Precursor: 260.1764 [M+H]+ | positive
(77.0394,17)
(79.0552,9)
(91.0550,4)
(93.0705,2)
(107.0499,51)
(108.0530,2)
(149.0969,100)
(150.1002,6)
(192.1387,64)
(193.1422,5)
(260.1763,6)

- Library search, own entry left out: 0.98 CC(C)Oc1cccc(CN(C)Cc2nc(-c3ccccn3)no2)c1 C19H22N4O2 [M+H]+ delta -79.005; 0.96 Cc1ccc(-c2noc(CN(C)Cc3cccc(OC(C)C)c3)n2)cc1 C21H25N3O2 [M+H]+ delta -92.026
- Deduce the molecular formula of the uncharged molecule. C15H21N3O
- Formula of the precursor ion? C15H22N3O+
- Marker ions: 91.0550 = benzyl/tropylium; 77.0394 = phenyl
- State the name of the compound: [2-(1H-imidazol-1-yl)ethyl][(3-propoxyphenyl)methyl]amine
- Connectivity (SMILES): CCCOc1cccc(CNCCn2ccnc2)c1
- MS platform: Bruker timsTOF Pro 2
- CE: stepped 20/40/60 eV
- CCS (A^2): 159.2
